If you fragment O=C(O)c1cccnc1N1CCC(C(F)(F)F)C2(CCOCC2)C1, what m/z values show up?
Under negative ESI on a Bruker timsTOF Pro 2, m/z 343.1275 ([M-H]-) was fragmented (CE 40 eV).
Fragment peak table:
93.046[24] (C5H5N2-),
95.050[5] (C6H7O-),
119.063[3],
123.062[6],
143.061[2] (C9H7N2-),
159.093[100] (C10H11N2-),
163.068[5],
171.093[27] (C11H11N2-),
189.103[44] (C11H13N2O-),
193.077[3] (C13H9N2-),
209.109[34] (C14H13N2-),
229.114[6]
